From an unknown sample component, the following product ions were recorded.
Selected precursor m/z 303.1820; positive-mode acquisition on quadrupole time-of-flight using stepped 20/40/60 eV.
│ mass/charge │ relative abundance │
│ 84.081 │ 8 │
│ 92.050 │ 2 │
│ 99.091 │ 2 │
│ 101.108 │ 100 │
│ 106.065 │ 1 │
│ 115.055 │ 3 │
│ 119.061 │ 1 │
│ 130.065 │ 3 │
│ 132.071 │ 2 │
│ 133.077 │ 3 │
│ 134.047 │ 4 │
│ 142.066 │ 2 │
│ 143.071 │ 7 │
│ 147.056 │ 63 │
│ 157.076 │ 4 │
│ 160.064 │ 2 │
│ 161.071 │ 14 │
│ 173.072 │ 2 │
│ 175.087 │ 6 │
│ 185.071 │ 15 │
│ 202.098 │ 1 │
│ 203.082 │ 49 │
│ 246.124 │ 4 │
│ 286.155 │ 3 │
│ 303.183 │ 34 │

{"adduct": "[M+H]+", "formula": "C16H22N4O2", "name": "5-[4-(3-methylpiperazin-1-yl)-4-oxobutyl]-2,3-dihydro-1H-1,3-benzodiazol-2-one", "smiles": "CC1CN(C(=O)CCCc2ccc3[nH]c(=O)[nH]c3c2)CCN1"}
